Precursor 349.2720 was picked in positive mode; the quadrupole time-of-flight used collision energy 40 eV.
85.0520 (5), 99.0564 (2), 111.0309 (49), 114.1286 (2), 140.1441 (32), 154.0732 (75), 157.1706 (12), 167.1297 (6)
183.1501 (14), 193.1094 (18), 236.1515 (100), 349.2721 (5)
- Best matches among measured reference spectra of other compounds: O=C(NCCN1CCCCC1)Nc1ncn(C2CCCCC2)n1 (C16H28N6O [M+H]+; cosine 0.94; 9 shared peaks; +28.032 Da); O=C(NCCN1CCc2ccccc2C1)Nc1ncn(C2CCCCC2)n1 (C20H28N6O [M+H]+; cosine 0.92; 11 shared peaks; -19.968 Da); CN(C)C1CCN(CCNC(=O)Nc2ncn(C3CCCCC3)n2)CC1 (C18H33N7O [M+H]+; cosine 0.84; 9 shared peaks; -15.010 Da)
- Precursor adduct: [M+H]+
- Composition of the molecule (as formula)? C18H32N6O
- Main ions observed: 236.1515 C11H18N5O+, 193.1094 C9H13N4O+, 154.0732 C5H8N5O+, 140.1441 C9H18N+, 111.0309 C3H3N4O+
- Which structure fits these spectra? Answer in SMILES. CCC1CCCCN1CCNC(=O)Nc1ncn(C2CCCCC2)n1
- Record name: 3-(1-cyclohexyl-1H-1,2,4-triazol-3-yl)-1-[2-(2-ethylpiperidin-1-yl)ethyl]urea
